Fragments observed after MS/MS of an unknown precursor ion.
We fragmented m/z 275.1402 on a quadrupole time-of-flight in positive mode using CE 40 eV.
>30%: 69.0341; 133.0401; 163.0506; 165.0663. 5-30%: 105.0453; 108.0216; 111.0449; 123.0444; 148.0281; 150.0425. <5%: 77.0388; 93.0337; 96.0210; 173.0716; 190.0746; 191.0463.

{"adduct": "[M+H]+", "formula": "C15H18N2O3", "smiles": "COc1cc(-c2noc(C3CC3)n2)ccc1OC(C)C"}
